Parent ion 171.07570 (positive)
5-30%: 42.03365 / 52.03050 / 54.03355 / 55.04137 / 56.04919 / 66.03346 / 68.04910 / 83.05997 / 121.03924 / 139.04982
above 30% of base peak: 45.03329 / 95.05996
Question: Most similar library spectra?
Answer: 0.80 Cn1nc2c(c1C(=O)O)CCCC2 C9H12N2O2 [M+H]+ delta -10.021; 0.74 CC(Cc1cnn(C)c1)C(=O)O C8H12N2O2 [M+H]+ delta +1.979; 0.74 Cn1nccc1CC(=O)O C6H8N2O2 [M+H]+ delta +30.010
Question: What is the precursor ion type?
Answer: [M+H]+
Question: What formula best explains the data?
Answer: C7H10N2O3
Question: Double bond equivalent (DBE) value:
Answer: 4
Question: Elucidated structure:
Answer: COCc1nn(C)cc1C(=O)O
Question: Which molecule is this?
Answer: 3-(methoxymethyl)-1-methyl-1H-pyrazole-4-carboxylic acid
Question: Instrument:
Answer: Orbitrap ID-X
Question: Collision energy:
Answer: NCE 60
